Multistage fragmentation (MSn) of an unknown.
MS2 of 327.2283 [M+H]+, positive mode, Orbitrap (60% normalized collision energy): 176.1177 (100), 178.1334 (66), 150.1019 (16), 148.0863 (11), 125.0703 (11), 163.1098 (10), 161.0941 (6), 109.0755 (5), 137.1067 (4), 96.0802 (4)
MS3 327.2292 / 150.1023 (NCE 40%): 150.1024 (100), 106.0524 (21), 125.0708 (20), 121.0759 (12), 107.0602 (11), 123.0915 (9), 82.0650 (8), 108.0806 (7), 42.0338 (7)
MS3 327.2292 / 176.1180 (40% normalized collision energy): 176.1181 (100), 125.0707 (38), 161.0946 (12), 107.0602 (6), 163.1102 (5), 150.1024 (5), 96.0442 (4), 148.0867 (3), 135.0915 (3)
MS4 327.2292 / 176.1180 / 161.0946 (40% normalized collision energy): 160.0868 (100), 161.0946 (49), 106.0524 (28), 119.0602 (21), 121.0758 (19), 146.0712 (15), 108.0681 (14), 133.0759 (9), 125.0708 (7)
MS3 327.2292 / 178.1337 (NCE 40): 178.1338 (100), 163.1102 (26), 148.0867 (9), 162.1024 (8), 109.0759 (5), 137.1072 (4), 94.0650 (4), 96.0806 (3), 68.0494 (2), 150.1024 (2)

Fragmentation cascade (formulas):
C18H27N6+, minus C10H15N3 gives C8H12N3+
C18H27N6+, minus C8H13N3 gives C10H14N3+, minus CH3 gives C9H11N3+
C18H27N6+, minus C8H11N3 gives C10H16N3+
Question: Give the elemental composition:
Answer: C18H26N6
Question: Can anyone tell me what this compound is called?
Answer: 4-[4-(4,6-dimethylpyrimidin-2-yl)piperazin-1-yl]-5-ethyl-2,6-dimethylpyrimidine
Question: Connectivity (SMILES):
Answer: CCc1c(C)nc(C)nc1N1CCN(c2nc(C)cc(C)n2)CC1
